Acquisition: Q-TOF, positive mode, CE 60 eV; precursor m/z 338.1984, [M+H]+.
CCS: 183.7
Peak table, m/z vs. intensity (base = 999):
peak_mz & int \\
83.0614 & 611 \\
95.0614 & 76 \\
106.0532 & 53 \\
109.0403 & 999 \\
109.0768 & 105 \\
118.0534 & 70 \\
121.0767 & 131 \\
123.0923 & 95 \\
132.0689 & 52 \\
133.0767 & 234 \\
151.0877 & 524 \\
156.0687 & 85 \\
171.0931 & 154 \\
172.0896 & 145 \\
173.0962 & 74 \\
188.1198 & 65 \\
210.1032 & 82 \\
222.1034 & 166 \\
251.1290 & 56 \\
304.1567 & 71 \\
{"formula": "C19H23N5O", "groups": "aniline nitrogen; benzene ring; imidazole; pyrimidine", "smiles": "c1c(C(C)C)ccc2ncnc(NC3CCOC3c3nccn3C)c12", "name": "rac-N-[(2R,3R)-2-(1-methyl-1H-imidazol-2-yl)oxolan-3-yl]-6-(propan-2-yl)quinazolin-4-amine"}
